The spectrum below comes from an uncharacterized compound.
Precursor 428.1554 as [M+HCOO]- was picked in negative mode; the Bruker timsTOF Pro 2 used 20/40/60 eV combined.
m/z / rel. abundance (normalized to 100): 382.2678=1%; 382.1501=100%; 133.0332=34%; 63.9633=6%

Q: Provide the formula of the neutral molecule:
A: C19H26FNO4S
Q: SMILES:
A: O=C(CCS(=O)(=O)C1CCCC1)NC1(c2cccc(F)c2)CCOCC1
